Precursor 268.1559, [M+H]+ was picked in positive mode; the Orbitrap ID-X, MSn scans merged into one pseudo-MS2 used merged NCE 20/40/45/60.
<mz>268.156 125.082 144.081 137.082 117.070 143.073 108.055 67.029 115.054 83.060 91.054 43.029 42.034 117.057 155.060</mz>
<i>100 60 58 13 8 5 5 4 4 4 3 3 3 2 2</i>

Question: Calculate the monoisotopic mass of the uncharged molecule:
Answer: 267.1484
Question: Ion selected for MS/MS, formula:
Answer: C15H18N5+
Question: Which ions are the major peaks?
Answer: 144.081 C10H10N+; 143.073 C10H9N+; 137.082 C6H9N4+; 125.082 C5H9N4+; 108.055 C5H6N3+
Question: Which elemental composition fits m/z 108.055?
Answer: C5H6N3+
Question: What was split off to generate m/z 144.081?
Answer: C5H8N4
Question: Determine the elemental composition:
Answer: C15H17N5
Question: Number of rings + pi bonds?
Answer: 10
Question: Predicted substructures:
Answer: benzene ring; indole; pyrimidine
Question: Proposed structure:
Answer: c1(N)cc(C)nc(NCCc2c[nH]c3ccccc23)n1
